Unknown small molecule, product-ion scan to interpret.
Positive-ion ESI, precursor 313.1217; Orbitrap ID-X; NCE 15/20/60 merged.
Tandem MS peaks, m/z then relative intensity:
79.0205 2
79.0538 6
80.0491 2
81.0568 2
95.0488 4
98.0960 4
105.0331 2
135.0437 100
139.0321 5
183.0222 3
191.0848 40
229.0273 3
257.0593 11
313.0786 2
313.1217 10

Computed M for [M+H]+: 313.1217 - 1.0073 = 312.1144
24 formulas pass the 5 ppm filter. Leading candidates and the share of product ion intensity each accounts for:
C14H20N2O4S +0.1 ppm, 99%
C12H14F2N6O2 -0.7 ppm, 95%
C22H16O2 -1.9 ppm, 92%
C13H18FN4O2P -2.3 ppm, 98%
Candidate C14H20N2O4S preferred (+0.1 ppm, RDBE 6); candidates such as C13H18FN4O2P achieve the same coverage only with more heteroatom kinds.
MS2 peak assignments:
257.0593 C10H13N2O4S+, loss of C4H8
191.0848 C7H15N2O2S+, loss of C7H6O2
139.0321 C6H7N2S+, loss of C8H14O4
135.0437 C8H7O2+, loss of C6H14N2O2S; methylenedioxybenzyl or methoxybenzoyl
79.0538 C6H7+, loss of C8H14N2O4S
Fragment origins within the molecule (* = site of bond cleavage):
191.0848 *CNS(=O)(=O)N1CCCCCC1
135.0437 *Cc1ccc2c(c1)OCO2
Candidate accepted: O=S(=O)(NCc1ccc2c(c1)OCO2)N1CCCCCC1, C14H20N2O4S.
